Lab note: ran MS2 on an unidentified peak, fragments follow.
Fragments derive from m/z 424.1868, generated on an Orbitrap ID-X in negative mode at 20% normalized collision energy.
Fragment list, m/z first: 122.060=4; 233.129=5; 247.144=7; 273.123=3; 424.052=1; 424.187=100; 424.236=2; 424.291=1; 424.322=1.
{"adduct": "[M-H]-", "formula": "C23H27N3O5", "smiles": "c12c(n(CC(=O)Nc3ccc4c(c3)OCCO4)c(=O)n(C3CCCCC3)c1=O)CCC2"}
